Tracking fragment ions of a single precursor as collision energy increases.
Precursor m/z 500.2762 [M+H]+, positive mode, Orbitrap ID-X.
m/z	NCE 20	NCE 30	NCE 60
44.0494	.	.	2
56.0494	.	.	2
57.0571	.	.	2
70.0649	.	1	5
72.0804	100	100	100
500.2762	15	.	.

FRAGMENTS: 72.0804 C4H10N+
FORMULA: C28H33N7O2
SMILES: C=CC(=O)Nc1cc(Nc2nccc(-c3cn(C)c4ccccc34)n2)c(OC)cc1N(C)CCN(C)C
NAME: osimertinib
